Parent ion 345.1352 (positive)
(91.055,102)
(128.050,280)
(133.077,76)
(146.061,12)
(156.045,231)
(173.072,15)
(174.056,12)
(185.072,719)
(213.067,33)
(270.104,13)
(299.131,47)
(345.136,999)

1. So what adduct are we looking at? [M+H]+
2. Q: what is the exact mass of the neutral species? 344.1273
3. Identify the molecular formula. C20H16N4O2
4. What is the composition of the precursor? C20H17N4O2+
5. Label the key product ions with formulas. 299.131 C19H15N4+, 185.072 C11H9N2O+, 156.045 C10H6NO+, 133.077 C8H9N2+, 128.050 C9H6N+, 91.055 C7H7+
6. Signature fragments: 91.055 = benzyl/tropylium
7. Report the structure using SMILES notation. n1oc(CNC(=O)c2ccc3ccccc3n2)nc1Cc1ccccc1
8. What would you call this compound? N-[(3-benzyl-1,2,4-oxadiazol-5-yl)methyl]quinoline-2-carboxamide
9. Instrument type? Bruker timsTOF Pro 2
10. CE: 20 eV
11. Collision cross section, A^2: 184.6
